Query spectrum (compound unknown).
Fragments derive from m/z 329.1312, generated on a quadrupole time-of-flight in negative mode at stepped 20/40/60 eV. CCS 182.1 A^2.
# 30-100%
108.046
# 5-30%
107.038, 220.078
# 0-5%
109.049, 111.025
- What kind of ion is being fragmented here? [M-H]-
- Which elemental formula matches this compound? C18H19FN2O3
- Candidate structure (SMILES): c1(C(=O)N2CCC(Oc3ccncc3C)CC2)cccc(F)c1O
